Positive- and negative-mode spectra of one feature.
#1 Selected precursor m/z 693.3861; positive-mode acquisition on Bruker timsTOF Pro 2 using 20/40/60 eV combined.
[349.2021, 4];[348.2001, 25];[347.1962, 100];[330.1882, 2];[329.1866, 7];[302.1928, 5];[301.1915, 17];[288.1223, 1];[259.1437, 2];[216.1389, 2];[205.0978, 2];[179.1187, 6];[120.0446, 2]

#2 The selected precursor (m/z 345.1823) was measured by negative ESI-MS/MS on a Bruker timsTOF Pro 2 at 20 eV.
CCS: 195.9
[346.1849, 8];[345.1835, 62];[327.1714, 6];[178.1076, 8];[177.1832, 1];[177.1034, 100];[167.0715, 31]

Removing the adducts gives 346.1894 from 693.3861 as [2M+H]+; 346.1896 from 345.1823 as [M-H]-.
Question: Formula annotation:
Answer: C19H26N2O4
Question: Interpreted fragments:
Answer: from the [2M+H]+ precursor, 347.1962 C19H27N2O4+, 329.1866 C19H25N2O3+, 301.1915 C18H25N2O2+, 179.1187 C10H15N2O+
Question: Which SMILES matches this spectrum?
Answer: CC(C)NC(=O)c1ccc(NC(=O)CC2(C(=O)O)CCCCC2)cc1
